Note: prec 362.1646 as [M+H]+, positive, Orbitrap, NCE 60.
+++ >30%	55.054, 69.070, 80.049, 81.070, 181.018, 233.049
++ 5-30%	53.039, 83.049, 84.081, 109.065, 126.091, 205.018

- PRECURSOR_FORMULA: C17H24N5O2S+
- What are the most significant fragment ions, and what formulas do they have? 233.049 C10H9N4OS+, 81.070 C6H9+, 80.049 C5H6N+
- m/z 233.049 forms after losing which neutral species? C7H15NO
- Fingerprint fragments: 84.081 = tetrahydropyridinium (piperidine type)
- State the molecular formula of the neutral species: C17H23N5O2S
- Annotated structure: O=C(CC1CCN(c2nnc(-c3ccon3)s2)CC1)NC1CCCC1
